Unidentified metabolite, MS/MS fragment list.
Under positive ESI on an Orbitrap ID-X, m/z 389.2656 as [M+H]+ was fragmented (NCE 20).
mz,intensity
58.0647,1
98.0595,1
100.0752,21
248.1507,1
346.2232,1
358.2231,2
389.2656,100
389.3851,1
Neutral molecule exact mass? 388.2587
Write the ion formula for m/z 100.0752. C5H10NO+
What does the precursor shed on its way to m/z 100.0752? C15H23N5O
What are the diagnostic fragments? 100.0752 = methylene-morpholinium
Identify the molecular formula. C20H32N6O2
What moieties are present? amide, tertiary amine, aniline nitrogen, morpholine, pyrrolidine, pyrimidine
SMILES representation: CN1CC(c2ccnc(N)n2)C2(C1)CN(C(=O)C(C)(C)CN1CCOCC1)C2
